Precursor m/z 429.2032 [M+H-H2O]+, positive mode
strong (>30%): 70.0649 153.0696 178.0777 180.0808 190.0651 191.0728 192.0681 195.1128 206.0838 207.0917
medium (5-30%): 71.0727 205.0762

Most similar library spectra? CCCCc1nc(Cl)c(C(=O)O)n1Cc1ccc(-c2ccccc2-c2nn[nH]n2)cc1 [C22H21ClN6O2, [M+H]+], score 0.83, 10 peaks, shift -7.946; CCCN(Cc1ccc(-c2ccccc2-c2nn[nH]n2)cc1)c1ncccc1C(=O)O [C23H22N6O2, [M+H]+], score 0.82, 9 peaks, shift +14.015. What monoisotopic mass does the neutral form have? 446.2066. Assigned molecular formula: C24H26N6O3. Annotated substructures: carboxylic acid; alcohol; benzene ring; imidazole. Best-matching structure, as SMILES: CCCc1nc(C(C)(C)O)c(C(=O)O)n1Cc1ccc(-c2ccccc2-c2nn[nH]n2)cc1. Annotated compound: Olmesartan. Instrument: Orbitrap ID-X. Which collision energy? 60% (normalized).
